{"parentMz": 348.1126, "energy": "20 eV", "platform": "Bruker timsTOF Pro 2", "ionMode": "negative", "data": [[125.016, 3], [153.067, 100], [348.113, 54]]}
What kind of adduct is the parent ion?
[M-H]-
Neutral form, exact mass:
349.1193
State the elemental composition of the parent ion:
C17H19ClN3O3-
Which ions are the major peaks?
153.067 C7H9N2O2-
Composition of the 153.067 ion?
C7H9N2O2-
Identify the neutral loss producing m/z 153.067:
C10H10ClNO
Which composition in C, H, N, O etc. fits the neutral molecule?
C17H20ClN3O3
Rings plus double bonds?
9
functional_groups:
amide, methoxy, benzene ring, aryl chloride
Which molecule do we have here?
N-[1-(3-chlorophenyl)propan-2-yl]-1-(2-methoxyethyl)-6-oxo-1,6-dihydropyridazine-3-carboxamide
Identify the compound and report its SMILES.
COCCn1nc(C(=O)NC(C)Cc2cccc(Cl)c2)ccc1=O
